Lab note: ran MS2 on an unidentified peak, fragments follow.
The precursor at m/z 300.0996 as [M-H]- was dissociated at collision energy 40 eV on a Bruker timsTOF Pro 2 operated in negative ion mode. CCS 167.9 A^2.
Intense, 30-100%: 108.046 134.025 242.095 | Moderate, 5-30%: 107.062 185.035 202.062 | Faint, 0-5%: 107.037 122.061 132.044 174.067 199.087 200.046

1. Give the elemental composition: C15H15N3O4
2. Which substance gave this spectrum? 2-[3-(1-cyclopropyl-1H-pyrazole-4-amido)phenoxy]acetic acid
3. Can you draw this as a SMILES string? O=C(O)COc1cccc(NC(=O)c2cnn(C3CC3)c2)c1
